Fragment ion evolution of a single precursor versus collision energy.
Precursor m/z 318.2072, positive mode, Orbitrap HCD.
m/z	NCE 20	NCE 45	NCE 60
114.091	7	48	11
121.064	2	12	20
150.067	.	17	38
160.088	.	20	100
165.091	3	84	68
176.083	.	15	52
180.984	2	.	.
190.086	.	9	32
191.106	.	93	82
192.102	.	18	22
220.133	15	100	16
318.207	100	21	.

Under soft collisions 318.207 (C19H28NO3+) leads; under hard collisions 160.088 (C11H12O+) leads.
- What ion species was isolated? [M+H]+
- Molecular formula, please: C19H27NO3
- Structure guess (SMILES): CCCCC1CN2CCc3cc(OC)c(OC)cc3C2CC1=O
